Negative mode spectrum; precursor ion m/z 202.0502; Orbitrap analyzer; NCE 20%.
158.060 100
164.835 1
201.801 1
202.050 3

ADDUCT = [M-H]-
FORMULA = C11H9NO3
FRAGMENTS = 158.060 C10H8NO-
RDBE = 8
SMILES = O=c1[nH]c(C(=O)O)c(C)c2ccccc12
